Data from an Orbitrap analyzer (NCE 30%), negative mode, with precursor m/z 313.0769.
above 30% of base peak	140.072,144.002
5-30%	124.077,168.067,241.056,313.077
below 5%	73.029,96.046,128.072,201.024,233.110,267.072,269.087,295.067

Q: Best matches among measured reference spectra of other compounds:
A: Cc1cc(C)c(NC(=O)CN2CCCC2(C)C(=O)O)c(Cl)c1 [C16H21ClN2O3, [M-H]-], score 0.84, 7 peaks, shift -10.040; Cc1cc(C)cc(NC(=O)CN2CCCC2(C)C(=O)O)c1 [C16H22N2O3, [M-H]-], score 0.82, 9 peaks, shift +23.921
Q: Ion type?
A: [M-H]-
Q: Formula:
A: C14H16ClFN2O3
Q: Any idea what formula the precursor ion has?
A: C14H15ClFN2O3-
Q: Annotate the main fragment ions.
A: 241.056 C11H11ClFN2O-; 168.067 C8H10NO3-; 144.002 C6H4ClFN-; 140.072 C7H10NO2-; 124.077 C7H10NO-
Q: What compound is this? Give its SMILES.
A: CC1(C(=O)O)CCCN1CC(=O)Nc1ccc(F)cc1Cl
